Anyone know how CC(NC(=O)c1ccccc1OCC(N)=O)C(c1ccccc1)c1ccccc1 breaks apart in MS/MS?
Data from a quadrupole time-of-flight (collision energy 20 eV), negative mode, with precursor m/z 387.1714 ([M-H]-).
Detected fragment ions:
minor [0-5%]: 171.056
intermediate [5-30%]: 136.040 [C7H6NO2-]	145.041 [C8H5N2O-]	161.072 [C9H9N2O-]	193.062 [C9H9N2O3-]	201.067 [C11H9N2O2-]
dominant [30-100%]: 167.086 [C13H11-]	175.051 [C9H7N2O2-]	219.078 [C11H11N2O3-]	330.151 [C22H20NO2-]	387.172 [C24H23N2O3-]
CCS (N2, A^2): 196.2
